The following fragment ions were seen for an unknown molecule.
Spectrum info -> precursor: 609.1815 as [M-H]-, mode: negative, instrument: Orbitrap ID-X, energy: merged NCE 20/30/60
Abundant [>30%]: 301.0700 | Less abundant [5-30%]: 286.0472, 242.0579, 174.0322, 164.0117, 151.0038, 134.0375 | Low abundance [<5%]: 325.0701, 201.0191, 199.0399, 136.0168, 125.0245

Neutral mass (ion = [M-H]-): 609.1815 + 1.0073 = 610.1888 Da.
5 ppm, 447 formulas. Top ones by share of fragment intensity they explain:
C33H36ClO7P +0.1 ppm, 100%
C34H36Cl2O6 -0.2 ppm, 100%
C28H34O15 -1.6 ppm, 100%
Parsimony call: C28H34O15 (-1.6 ppm, RDBE 12) beats C34H36Cl2O6, which covers the fragments equally but needs more heteroatom kinds.
Breaking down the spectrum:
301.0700 C16H13O6-, loss of C12H20O9
286.0472 C15H10O6-, loss of C13H23O9
242.0579 C14H10O4-, loss of C14H23O11
174.0322 C10H6O3-, loss of C18H27O12
164.0117 C8H4O4-, loss of C20H29O11
151.0038 C7H3O4-, loss of C21H30O11
134.0375 C8H6O2-, loss of C20H27O13
NP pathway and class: Shikimates and Phenylpropanoids > Flavonoids
What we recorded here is hesperidin, with formula C28H34O15 and SMILES C1(=O)CC(c2ccc(OC)c(O)c2)Oc2cc(OC3OC(COC4OC(C)C(O)C(O)C4O)C(O)C(O)C3O)cc(O)c21.
